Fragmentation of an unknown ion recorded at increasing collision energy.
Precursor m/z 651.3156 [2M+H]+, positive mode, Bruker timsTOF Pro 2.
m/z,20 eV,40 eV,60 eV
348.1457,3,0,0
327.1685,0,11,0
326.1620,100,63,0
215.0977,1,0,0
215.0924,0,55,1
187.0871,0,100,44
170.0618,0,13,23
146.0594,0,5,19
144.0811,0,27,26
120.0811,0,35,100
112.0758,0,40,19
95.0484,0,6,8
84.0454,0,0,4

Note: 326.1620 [C17H20N5O2+] is the top peak at low CE, replaced by 120.0811 [C8H10N+] once the energy is high.
Which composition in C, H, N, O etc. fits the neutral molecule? C17H19N5O2. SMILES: CC(NC(=O)C=C1CCC1)c1ccc(-n2cc(C(N)=O)nn2)cc1. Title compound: 1-{4-[1-(2-cyclobutylideneacetamido)ethyl]phenyl}-1H-1,2,3-triazole-4-carboxamide.
